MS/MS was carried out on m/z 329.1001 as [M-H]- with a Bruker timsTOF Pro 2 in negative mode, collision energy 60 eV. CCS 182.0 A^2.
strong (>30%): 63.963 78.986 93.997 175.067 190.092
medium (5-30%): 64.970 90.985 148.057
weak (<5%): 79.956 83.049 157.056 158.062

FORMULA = C14H22N2O3S2
SMILES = CC1CCC(NS(=O)(=O)CC(=O)NCc2cccs2)CC1
